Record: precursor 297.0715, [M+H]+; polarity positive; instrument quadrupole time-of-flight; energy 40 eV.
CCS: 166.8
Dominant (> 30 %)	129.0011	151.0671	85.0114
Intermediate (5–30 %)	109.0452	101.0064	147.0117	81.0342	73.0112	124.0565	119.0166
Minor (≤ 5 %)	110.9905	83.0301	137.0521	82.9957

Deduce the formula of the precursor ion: C13H14FN2O3S+. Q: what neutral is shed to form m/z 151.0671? C5H6O3S. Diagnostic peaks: 109.0452 = fluorobenzyl. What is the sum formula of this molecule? C13H13FN2O3S. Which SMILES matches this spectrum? Cc1cc(-c2noc(C3CCS(=O)(=O)C3)n2)ccc1F.
